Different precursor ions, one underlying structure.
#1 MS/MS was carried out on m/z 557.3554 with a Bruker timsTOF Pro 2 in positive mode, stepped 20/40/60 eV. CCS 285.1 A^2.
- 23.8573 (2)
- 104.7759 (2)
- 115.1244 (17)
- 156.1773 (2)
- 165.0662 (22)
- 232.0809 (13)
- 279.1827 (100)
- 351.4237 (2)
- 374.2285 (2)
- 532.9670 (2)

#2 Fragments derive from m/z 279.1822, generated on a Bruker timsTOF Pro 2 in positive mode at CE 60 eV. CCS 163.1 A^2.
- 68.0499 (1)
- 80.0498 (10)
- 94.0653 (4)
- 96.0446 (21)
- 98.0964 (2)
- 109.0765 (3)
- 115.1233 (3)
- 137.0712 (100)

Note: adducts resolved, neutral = 278.1741 from 557.3554 as [2M+H]+; 278.1749 from 279.1822 as [M+H]+.
Which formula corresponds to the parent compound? C14H22N4O2. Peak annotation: from the [M+H]+ precursor, 137.0712 C7H9N2O+, 109.0765 C6H9N2+, 96.0446 C5H6NO+, 94.0653 C6H8N+, 80.0498 C5H6N+. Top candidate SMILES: Cc1nc(C)c(CC(=O)N2CC(C)NC(C)C2)c(=O)[nH]1.
